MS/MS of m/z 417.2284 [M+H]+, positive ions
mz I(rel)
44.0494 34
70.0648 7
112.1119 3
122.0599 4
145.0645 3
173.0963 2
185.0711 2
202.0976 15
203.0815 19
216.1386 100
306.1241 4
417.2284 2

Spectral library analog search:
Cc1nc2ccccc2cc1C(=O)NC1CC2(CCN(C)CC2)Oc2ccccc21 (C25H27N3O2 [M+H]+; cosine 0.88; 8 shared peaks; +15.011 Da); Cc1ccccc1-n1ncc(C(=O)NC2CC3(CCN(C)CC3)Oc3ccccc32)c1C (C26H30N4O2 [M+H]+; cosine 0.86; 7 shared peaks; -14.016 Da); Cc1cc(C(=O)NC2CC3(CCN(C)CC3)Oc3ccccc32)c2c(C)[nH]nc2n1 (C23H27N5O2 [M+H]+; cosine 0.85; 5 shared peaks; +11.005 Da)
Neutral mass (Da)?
416.2212
Formula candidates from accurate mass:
C25H28N4O2 (-0.2 ppm), C24H32O6 (+3.0 ppm), C14H31ClF2N8O2 (-3.7 ppm); 50 CHNOPSFCl formulas within 5 ppm
Provide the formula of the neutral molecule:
C25H28N4O2
Fragment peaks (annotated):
306.1241 C18H16N3O2+; 216.1386 C14H18NO+; 202.0976 C11H12N3O+; 70.0648 C4H8N+; 44.0494 C2H6N+
Functional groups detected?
amide; tertiary amine; benzene ring; piperidine; imidazole
2D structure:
Cc1[nH]c(-c2ccccc2)nc1C(=O)NC1CC2(CCN(C)CC2)Oc2ccccc21
MS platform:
Orbitrap ID-X
CE:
NCE 20/30/60 merged
